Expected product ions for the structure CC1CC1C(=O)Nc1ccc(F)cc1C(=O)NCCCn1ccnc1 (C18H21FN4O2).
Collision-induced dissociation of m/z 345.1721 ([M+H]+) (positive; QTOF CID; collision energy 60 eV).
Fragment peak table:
#m/z | Intensity | assignment
83.0298 | 3 | 
83.0499 | 13 | C5H7O+
90.0350 | 3 | 
110.0405 | 21 | C6H5FN+
117.0452 | 3 | 
137.0515 | 80 | C7H6FN2+
138.0354 | 100 | C7H5FNO+
195.0935 | 6 | C10H12FN2O+
